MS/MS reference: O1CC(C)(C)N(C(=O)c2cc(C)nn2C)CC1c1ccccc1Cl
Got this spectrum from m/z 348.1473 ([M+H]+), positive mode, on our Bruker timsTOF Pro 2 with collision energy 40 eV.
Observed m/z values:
97.0770;33,123.0561;100,138.0671;9,162.0116;44,180.0219;26,220.0768;12,276.0906;74,348.1481;40
CCS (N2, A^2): 179.6
